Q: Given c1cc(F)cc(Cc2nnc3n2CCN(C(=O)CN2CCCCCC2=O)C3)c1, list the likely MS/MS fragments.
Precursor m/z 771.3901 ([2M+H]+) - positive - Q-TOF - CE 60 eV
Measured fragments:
- major (30-100%): 126.092, 154.087, 386.199
- moderate (5-30%): 98.097
